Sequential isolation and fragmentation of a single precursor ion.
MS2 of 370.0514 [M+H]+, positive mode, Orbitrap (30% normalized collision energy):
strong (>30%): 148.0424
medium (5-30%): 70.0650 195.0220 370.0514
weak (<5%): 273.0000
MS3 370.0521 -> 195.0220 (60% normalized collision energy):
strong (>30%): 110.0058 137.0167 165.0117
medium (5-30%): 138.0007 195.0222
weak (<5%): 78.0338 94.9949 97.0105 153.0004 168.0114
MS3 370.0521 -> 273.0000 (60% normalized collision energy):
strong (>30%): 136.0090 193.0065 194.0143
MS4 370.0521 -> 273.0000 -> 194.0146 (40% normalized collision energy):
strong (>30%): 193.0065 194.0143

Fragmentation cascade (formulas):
C14H16N3O5S2+ -(C6H9NO3S)-> C8H7N2O2S+
Formula	C14H15N3O5S2
Smiles	CS(=O)(=O)N1CCCC1C(=O)Nc1nc2cc3c(cc2s1)OCO3
